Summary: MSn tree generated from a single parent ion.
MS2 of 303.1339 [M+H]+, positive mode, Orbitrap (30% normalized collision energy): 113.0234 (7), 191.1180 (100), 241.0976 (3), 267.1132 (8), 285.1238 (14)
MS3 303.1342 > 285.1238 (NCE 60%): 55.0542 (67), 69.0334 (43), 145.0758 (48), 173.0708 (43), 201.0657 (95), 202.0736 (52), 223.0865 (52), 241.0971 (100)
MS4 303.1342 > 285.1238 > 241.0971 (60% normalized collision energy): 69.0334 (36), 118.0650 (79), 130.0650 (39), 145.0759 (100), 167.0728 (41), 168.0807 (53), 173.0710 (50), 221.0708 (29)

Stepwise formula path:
C16H19N2O4+ -(H2O)-> C16H17N2O3+ -(C2H4O)-> C14H13N2O2+
FORMULA: C16H18N2O4
SMILES: C1(C(=O)O)(C(=O)Nc2cccc(N3CCCCC3=O)c2)CC1
